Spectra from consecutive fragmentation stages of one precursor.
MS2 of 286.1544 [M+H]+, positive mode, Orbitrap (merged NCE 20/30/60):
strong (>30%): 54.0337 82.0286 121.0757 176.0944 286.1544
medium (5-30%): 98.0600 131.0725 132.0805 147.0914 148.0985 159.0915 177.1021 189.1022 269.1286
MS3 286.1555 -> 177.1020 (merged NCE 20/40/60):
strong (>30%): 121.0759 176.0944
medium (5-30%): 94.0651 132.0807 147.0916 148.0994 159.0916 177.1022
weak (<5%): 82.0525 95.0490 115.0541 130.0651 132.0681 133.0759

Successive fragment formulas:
C16H20N3O2+ -(C6H7NO)-> C10H13N2O+
Formula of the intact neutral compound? C16H19N3O2. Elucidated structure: C1CCC(=O)Nc2ccc(NCc3conc3CC)cc21.
